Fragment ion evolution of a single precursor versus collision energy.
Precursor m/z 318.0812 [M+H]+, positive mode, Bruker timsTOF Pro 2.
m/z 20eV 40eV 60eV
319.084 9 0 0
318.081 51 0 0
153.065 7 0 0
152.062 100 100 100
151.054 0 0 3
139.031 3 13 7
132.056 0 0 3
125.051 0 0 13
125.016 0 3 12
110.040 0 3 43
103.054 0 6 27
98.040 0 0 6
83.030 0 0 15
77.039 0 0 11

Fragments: 152.062 C7H7FN3+; 139.031 C8H8Cl+; 125.016 C7H6Cl+; 103.054 C8H7+; 77.039 C6H5+
Formula: C16H13ClFN3O
Name: 3-(2-chlorophenyl)-N-(6-fluoro-1H-1,3-benzodiazol-2-yl)propanamide
Smiles: O=C(CCc1ccccc1Cl)Nc1nc2ccc(F)cc2[nH]1
